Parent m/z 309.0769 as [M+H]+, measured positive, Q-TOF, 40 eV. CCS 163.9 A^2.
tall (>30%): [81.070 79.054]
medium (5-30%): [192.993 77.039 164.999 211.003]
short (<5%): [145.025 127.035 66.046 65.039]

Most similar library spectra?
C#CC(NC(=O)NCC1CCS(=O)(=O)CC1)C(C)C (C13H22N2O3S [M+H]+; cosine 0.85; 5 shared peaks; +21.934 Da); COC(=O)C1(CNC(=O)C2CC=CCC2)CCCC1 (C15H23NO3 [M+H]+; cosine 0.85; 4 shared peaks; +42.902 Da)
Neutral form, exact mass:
308.0694
Best-fit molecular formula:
C13H15F3O3S
Deduced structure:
O=S(=O)(CC1CCCCO1)c1cccc(C(F)(F)F)c1
Identified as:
2-{[3-(trifluoromethyl)benzenesulfonyl]methyl}oxane
